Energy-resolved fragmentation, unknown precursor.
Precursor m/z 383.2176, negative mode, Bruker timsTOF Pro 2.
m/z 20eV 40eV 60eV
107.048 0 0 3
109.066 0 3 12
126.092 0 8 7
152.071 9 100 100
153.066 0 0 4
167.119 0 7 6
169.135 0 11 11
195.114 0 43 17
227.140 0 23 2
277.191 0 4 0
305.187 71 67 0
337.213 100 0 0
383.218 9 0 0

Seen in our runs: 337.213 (C18H29N2O4-) tops the low-energy scan, 152.071 (C8H10NO2-) tops the high-energy scan.
1. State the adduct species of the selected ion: [M+HCOO]-
2. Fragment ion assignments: 337.213 C18H29N2O4-; 305.187 C17H25N2O3-; 227.140 C11H19N2O3-; 195.114 C10H15N2O2-; 169.135 C9H17N2O-; 152.071 C8H10NO2-; 109.066 C7H9O-
3. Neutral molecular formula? C18H30N2O4
4. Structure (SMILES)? COC(=O)C1CCC(C(=O)NCCNC(=O)CC2CCCC2)CC1
